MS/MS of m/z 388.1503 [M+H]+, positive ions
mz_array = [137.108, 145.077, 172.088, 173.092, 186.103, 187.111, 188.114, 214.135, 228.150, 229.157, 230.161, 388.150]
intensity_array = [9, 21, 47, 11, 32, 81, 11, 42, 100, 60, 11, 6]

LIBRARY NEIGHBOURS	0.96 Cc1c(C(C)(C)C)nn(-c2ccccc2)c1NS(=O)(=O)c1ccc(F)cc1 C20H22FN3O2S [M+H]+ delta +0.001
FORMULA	C20H22FN3O2S
SMILES	Cc1c(C(C)(C)C)nn(-c2ccccc2)c1NS(=O)(=O)c1cccc(F)c1
NAME	N-(3-tert-butyl-4-methyl-1-phenyl-1H-pyrazol-5-yl)-3-fluorobenzene-1-sulfonamide
INSTRUMENT	Bruker timsTOF Pro 2
COLLISION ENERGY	40 eV
CCS	188.4
